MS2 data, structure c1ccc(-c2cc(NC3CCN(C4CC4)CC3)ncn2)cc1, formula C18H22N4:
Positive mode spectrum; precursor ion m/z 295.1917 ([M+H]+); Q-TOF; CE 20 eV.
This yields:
strong (>30%): 124.1127 [C8H14N+] 224.1188 [C14H14N3+] 295.1921 [C18H23N4+]
medium (5-30%): 238.1341 [C15H16N3+]
weak (<5%): 96.0817 [C6H10N+]
Ion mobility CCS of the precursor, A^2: 173.4
